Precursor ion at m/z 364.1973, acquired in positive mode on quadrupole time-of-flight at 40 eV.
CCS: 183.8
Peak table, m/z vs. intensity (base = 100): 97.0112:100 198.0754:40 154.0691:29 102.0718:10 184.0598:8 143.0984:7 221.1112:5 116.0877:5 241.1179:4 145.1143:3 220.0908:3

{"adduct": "[M+H]+", "formula": "C18H26FN5S", "smiles": "CN(Cc1nnc(C2CC2)n1C)CC1CC(F)CN1Cc1cccs1"}
